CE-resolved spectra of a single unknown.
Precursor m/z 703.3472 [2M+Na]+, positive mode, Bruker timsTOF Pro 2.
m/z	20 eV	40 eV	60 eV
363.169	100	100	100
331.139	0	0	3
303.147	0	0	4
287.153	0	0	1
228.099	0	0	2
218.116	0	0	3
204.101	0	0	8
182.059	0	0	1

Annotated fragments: 363.169 C20H24N2NaO3+
From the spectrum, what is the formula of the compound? C20H24N2O3
Deduced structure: N1(Cc2cc(-c3ccccc3)no2)C(C(=O)OC)CC2CCCCC21
